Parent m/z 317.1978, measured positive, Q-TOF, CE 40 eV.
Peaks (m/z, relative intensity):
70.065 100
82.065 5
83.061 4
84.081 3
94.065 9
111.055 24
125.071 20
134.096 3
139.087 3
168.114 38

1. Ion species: [M+H]+
2. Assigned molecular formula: C17H24N4O2
3. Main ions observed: 168.114 C8H14N3O+; 125.071 C6H9N2O+; 111.055 C5H7N2O+; 94.065 C6H8N+; 70.065 C4H8N+
4. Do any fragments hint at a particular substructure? 84.081 = tetrahydropyridinium (piperidine type)
5. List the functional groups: amide, tertiary amine, urea, benzene ring, piperidine
6. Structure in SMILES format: C1CC2C(CN1CC(=O)Nc1cccc(CC)c1)NC(=O)N2C
